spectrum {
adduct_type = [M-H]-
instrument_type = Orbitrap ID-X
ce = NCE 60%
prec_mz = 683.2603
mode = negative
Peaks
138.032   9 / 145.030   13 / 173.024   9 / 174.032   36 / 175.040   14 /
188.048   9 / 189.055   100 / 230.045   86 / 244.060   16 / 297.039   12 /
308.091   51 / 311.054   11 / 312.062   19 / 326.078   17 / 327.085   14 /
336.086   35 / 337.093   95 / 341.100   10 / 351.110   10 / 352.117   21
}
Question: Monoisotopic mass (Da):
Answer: 684.2683
Question: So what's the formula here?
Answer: C38H40N2O10
Question: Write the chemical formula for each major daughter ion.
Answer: 336.086 C19H14NO5-, 189.055 C11H9O3-, 188.048 C11H8O3-, 175.040 C10H7O3-, 174.032 C10H6O3-, 145.030 C9H5O2-, 138.032 C7H6O3-
Question: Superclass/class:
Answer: Lignans, neolignans and related compounds > Aryltetralin lignans
Question: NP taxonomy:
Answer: Shikimates and Phenylpropanoids; Lignans; Arylnaphthalene and aryltetralin lignans
Question: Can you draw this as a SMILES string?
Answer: COc1cc(C2c3c(cc(OC)c(O)c3OC)C=C(C(=O)NCCc3ccc(O)cc3)C2C(=O)NCCc2ccc(O)cc2)cc(OC)c1O
Question: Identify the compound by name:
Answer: C38H40N2O10
Question: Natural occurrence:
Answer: Monascus pilosus, Litsea hypophaea
